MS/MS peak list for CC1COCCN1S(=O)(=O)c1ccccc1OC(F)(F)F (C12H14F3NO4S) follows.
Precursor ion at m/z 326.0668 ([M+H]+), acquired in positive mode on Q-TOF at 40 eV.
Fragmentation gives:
70.066 5 C4H8N+
71.073 6 C4H9N+
75.023 6 C6H3+
83.030 5
86.060 25 C4H8NO+
92.027 7
95.030 100
100.076 7 C5H10NO+
111.024 31
115.001 3
123.036 15 C3H9NO2S+
158.018 23
158.991 17
161.020 4
224.983 26 C7H4F3O3S+
Collision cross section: 154.6
